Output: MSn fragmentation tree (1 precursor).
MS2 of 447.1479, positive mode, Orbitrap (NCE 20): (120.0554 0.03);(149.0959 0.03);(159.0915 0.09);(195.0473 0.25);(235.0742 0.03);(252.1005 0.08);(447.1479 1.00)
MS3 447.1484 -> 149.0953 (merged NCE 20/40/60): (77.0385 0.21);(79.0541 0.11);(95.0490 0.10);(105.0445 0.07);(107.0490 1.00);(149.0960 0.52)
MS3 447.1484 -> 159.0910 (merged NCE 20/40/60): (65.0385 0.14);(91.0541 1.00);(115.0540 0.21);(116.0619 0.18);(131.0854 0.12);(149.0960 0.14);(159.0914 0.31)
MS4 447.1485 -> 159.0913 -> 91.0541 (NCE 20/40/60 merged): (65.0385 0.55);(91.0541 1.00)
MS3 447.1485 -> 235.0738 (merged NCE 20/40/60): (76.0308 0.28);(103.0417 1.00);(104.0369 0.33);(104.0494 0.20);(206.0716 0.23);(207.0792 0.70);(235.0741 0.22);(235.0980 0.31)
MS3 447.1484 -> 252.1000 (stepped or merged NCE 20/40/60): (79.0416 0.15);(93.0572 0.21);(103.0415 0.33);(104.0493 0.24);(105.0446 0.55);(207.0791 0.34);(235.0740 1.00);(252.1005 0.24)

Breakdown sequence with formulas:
C24H23N4O3S+ -(C10H14NO2S)-> C14H9N3O+
C24H23N4O3S+ -(C10H11O2S)-> C14H12N4O+
Adduct: [M+H]+
Formula: C24H22N4O3S
Smiles: O=S(=O)(Nc1ccccc1Cc1nc(-c2cccnc2)no1)c1ccc2c(c1)CCCC2
